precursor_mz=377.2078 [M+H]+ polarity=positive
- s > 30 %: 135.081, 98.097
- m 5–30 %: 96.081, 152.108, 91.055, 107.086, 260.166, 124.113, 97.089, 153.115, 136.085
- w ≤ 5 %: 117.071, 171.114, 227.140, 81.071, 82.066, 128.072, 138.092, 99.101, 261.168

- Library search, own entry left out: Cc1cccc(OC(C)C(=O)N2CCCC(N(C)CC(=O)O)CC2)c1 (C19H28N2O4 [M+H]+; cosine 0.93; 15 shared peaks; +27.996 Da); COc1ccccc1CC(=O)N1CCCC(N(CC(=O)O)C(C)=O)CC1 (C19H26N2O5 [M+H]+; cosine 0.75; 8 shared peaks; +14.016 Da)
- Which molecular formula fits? C20H28N2O5
- In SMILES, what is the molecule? CC(=O)N(CC(=O)O)C1CCCN(C(=O)C(C)Oc2cccc(C)c2)CC1
- Compound: 2-(N-{1-[2-(3-methylphenoxy)propanoyl]azepan-4-yl}acetamido)acetic acid
- Instrument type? Bruker timsTOF Pro 2
- CE: 40 eV
- Collision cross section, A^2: 189.5
